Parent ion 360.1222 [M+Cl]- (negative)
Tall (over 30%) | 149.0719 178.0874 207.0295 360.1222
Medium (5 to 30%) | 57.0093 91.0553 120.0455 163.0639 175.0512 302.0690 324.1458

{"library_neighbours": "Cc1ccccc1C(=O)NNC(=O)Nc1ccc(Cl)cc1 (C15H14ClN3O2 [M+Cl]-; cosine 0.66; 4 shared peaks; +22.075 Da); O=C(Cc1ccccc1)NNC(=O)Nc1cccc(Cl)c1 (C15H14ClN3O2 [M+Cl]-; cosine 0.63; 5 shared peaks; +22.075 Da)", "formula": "C17H19N5O2", "fragments": "324.1458 C17H18N5O2-, 178.0874 C10H12NO2-, 120.0455 C7H6NO-, 91.0553 C7H7-", "name": "3-({IMIDAZO[1,2-A]PYRAZIN-3-YL}AMINO)-N-[(3-METHOXYPHENYL)METHYL]PROPANAMIDE", "smiles": "c1cc(CNC(=O)CCNc2cnc3cnccn23)cc(OC)c1", "instrument": "Orbitrap ID-X, MSn scans merged into one pseudo-MS2", "collision_energy": "merged NCE 15/20/40/60"}
